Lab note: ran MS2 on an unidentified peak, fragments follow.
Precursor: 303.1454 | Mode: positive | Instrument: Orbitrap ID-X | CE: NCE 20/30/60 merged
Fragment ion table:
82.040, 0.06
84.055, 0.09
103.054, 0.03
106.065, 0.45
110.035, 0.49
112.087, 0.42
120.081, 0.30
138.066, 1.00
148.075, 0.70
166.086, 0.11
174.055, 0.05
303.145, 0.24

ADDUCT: [M+H]+
NEUTRAL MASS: 302.1379
PRECURSOR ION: C15H19N4O3+
FRAGMENTS: 148.075 C9H10NO+, 138.066 C6H8N3O+, 112.087 C5H10N3+, 110.035 C4H4N3O+, 106.065 C7H8N+
FORMULA: C15H18N4O3
RDBE: 9
GROUPS: carboxylic acid, urea, benzene ring, pyrazole
SMILES: CCn1ccc(NC(=O)Nc2cccc(CCC(=O)O)c2)n1
